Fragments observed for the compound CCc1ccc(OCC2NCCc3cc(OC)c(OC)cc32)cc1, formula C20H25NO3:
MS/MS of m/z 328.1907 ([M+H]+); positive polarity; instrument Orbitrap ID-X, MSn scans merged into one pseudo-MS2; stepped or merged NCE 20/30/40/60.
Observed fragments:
Medium: [91.0541 [C7H7+], 107.0490 [C7H7O+], 115.0542 [C9H7+], 117.0572 [C8H7N+], 119.0853 [C9H11+], 128.0619 [C10H8+], 131.0491 [C9H7O+], 146.0724 [C10H10O+], 147.0803 [C10H11O+], 158.0724 [C11H10O+], 165.0910 [C10H13O2+], 174.0675 [C11H10O2+], 175.0753 [C11H11O2+], 177.0910 [C11H13O2+], 189.0910 [C12H13O2+]]
Tall: [160.0755 [C10H10NO+], 175.0992 [C11H13NO+], 190.0988 [C12H14O2+], 206.1177 [C12H16NO2+], 328.1908 [C20H26NO3+]]
